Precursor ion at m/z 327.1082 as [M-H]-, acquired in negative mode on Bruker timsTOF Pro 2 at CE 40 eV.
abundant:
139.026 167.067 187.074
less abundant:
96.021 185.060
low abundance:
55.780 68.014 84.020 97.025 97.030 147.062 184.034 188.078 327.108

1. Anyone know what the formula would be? C14H15F3N4O2
2. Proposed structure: CC(C)(C(=O)NCc1n[nH]c(=O)[nH]1)c1cccc(C(F)(F)F)c1
